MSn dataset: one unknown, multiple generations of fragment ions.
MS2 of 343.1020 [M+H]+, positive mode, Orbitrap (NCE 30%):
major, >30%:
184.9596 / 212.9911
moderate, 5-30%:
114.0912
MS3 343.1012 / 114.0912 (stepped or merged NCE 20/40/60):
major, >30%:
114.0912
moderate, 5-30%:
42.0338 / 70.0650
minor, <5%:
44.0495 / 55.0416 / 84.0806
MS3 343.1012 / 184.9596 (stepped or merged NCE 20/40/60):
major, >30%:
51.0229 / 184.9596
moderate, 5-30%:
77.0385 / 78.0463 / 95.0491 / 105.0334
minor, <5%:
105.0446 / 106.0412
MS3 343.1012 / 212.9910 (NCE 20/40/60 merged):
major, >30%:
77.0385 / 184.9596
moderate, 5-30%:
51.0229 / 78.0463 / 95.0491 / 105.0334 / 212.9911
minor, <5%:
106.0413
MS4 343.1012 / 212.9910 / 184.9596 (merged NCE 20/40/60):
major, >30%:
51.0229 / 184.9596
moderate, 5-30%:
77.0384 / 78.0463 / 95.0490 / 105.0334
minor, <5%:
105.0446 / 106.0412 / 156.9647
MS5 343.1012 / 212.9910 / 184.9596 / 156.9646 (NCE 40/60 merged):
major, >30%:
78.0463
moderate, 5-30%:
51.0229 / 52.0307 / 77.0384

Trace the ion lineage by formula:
C15H24BrN2O2+, minus C9H12BrNO gives C6H12NO+
C15H24BrN2O2+, minus C8H18N2O gives C7H6BrO+
C15H24BrN2O2+, minus C6H14N2O gives C9H10BrO+, minus C2H4 gives C7H6BrO+, minus CO gives C6H6Br+
- Elemental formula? C15H23BrN2O2
- Structure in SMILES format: CCOc1ccc(CNCCN2CCOCC2)cc1Br
